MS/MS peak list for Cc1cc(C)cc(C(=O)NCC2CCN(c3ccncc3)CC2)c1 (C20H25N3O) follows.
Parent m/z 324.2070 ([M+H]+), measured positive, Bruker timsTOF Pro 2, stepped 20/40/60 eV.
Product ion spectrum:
* 79.042 = 7 [C5H5N+]
* 105.070 = 28 [C8H9+]
* 107.061 = 10 [C6H7N2+]
* 108.068 = 6 [C6H8N2+]
* 133.065 = 61 [C9H9O+]
* 324.208 = 100 [C20H26N3O+]
